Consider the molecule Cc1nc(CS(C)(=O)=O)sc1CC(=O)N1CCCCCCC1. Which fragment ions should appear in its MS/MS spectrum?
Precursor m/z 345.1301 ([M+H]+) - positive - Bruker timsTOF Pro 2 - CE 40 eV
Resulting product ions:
84.0814[0.023] [C5H10N+]
97.1017[0.023] [C7H13+]
112.1127[0.055] [C7H14N+]
126.0376[1.000] [C6H8NS+]
140.1072[0.263] [C8H14NO+]
266.1453[0.213] [C14H22N2OS+]
CCS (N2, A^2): 186.4
